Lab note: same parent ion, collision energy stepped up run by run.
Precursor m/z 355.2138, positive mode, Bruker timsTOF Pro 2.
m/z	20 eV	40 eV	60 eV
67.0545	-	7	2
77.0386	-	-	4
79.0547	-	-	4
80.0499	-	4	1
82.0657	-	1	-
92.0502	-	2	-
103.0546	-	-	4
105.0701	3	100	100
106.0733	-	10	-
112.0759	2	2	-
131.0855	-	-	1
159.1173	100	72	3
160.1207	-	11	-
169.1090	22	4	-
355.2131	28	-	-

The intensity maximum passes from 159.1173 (C12H15+) at low energy to 105.0701 (C8H9+) at high energy.
{"adduct": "[M+H]+", "fragments": "169.1090 C7H13N4O+; 159.1173 C12H15+; 105.0701 C8H9+", "formula": "C20H26N4O2", "smiles": "C1C(c2c[nH]nn2)C(OC)CN1C(=O)C1(c2cccc(C)c2)CCCC1"}
